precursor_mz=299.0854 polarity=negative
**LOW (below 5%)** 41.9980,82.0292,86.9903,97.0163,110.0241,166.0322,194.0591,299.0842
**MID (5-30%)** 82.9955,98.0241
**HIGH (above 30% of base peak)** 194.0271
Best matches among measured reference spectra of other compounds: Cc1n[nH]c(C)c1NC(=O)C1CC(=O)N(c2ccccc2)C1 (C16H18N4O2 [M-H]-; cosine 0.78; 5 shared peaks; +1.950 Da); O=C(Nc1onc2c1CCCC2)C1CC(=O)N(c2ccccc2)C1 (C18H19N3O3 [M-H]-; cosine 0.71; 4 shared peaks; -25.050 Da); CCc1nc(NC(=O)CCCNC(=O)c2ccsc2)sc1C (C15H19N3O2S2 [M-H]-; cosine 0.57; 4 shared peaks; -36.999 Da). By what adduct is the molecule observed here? [M-H]-. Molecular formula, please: C16H16N2O2S. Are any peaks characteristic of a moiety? 41.9980 = cyanate. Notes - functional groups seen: amide; lactam; benzene ring; thiophene. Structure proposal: O=C(NCc1cccs1)C1CC(=O)N(c2ccccc2)C1. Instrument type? Orbitrap ID-X. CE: stepped or merged NCE 15/20/60.
